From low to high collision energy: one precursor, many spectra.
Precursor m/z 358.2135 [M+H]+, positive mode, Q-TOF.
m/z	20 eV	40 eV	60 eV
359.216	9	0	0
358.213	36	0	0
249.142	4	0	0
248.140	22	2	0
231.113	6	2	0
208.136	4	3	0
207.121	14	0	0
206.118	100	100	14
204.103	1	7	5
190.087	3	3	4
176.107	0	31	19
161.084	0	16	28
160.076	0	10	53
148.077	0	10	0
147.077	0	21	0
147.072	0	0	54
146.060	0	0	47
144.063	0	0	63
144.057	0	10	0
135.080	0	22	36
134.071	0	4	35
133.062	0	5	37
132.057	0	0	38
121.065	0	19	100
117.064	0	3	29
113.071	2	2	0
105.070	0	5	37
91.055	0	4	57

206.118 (C12H16NO2+) is most intense at low collision energy but is overtaken by 121.065 (C8H9O+) at high collision energy.
1. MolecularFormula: C20H27N3O3
2. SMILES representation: COc1cccc(C2CN(Cc3noc(C4CCCCC4)n3)CCO2)c1
